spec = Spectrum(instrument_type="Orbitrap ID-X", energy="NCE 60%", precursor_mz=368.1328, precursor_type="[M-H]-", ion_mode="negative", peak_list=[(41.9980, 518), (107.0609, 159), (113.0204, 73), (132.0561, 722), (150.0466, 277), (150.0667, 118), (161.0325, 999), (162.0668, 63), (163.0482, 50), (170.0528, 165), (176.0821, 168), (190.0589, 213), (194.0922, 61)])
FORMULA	C16H18F3N5O2
SMILES	CC1Cc2c(C(=O)N3CCc4[nH]nc(C(F)(F)F)c4C3)n[nH]c2C(C)O1
